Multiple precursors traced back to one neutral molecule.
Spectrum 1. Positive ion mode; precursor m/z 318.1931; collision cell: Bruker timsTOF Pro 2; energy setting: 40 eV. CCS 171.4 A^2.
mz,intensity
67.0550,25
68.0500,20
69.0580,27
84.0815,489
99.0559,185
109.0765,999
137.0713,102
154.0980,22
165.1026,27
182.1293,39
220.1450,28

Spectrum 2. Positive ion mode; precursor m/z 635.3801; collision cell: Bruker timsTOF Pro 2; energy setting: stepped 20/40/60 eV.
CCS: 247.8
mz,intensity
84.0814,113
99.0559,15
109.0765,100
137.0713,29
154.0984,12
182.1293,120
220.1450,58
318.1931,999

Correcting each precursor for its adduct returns 317.1858 from 318.1931 as [M+H]+; 317.1864 from 635.3801 as [2M+H]+.
formula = C16H23N5O2
fragments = from the [2M+H]+ precursor, 318.1931 C16H24N5O2+, 220.1450 C12H18N3O+, 182.1293 C9H16N3O+, 109.0765 C6H9N2+, 84.0814 C5H10N+
smiles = O(c1cnn(C)c1)C1CCCC1NC(=O)Cc1c(C)n[nH]c1C
name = 2-(3,5-dimethyl-1H-pyrazol-4-yl)-N-[(1S,2R)-2-[(1-methyl-1H-pyrazol-4-yl)oxy]cyclopentyl]acetamide
